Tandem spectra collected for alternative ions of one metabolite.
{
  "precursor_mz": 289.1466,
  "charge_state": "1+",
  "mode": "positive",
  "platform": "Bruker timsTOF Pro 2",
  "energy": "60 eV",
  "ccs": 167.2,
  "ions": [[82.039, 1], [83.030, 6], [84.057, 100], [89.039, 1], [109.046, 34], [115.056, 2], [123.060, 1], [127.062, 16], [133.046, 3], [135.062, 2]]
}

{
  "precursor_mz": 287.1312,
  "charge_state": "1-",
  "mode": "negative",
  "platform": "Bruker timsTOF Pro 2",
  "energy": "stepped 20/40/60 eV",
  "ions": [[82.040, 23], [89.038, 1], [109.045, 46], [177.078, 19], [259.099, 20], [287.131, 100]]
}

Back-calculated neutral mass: 288.1393 from 289.1466 as [M+H]+, 288.1385 from 287.1312 as [M-H]-.
- Which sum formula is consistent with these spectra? C15H17FN4O
- Which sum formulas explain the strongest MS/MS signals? from the [M+H]+ precursor, 133.046 C9H6F+; 127.062 C4H7N4O+; 109.046 C7H6F+; 84.057 C3H6N3+
- Proposed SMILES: Cn1nncc1C(=O)NC1(Cc2cccc(F)c2)CCC1
